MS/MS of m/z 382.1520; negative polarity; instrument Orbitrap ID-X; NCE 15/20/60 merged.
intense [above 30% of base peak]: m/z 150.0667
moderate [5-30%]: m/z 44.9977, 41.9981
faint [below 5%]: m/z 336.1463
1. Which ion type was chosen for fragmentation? [M+HCOO]-
2. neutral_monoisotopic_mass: 337.1539
3. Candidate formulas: C18H19N5O2 (-0.2 ppm), C10H20F5N5O2 (+0.2 ppm), C18H27NOS2 (+1.2 ppm); 18 CHNOPSFCl formulas within 5 ppm
4. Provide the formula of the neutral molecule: C18H19N5O2
5. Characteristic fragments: 41.9981 = cyanate
6. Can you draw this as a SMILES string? N(C(=O)c1n[nH]c2c1CCC2)C(C)Cc1nc(-c2ccccc2)no1
